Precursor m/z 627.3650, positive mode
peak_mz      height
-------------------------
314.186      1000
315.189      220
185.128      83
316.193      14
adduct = [2M+H]+
formula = C18H23N3O2
groups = carboxylic acid; tertiary amine; benzene ring; indole; piperazine
smiles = O=C(O)C1(CN2CCN(Cc3cc4ccccc4[nH]3)CC2)CC1
instrument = Bruker timsTOF Pro 2
collision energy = 20 eV
ccs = 281.1
